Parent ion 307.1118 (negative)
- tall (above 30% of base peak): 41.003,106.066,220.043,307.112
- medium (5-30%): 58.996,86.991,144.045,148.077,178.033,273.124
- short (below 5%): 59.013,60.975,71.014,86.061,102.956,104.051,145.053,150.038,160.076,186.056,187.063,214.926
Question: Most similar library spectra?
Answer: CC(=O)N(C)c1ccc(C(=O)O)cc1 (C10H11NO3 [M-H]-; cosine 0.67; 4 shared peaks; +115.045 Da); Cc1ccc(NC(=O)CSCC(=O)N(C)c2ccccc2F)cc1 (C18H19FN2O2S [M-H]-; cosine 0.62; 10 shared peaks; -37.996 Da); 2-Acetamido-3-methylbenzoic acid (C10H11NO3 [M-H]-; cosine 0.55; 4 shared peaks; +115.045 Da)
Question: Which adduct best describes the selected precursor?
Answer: [M-H]-
Question: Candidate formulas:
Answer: C14H22ClFO4 (0.0 ppm), C15H20N2O3S (-1.3 ppm), C12H18F2N2O5 (+2.3 ppm), C23H16O (-3.4 ppm), C12H21FN2O4S (-5.0 ppm); 21 CHNOPSFCl formulas within 5 ppm
Question: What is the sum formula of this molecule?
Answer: C15H20N2O3S
Question: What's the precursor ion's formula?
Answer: C15H19N2O3S-
Question: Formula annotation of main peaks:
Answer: 220.043 C11H10NO2S-; 106.066 C7H8N-; 41.003 C2HO-
Question: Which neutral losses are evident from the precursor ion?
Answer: C4H9NO (morpholine) to 220.043
Question: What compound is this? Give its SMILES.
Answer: Cc1ccc(NC(=O)CSCC(=O)N2CCOCC2)cc1
Question: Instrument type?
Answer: Orbitrap ID-X, MSn scans merged into one pseudo-MS2
Question: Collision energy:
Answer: stepped or merged NCE 20/30/40/60
